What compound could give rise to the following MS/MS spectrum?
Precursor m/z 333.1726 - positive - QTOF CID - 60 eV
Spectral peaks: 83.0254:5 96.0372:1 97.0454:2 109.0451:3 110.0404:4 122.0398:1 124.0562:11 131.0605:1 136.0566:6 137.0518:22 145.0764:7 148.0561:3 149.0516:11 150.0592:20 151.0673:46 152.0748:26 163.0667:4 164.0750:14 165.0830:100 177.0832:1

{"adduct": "[M+H]+", "formula": "C17H21FN4O2", "smiles": "CCCN1CCN(C(=O)CCc2nc(C)no2)c2cc(F)ccc21"}
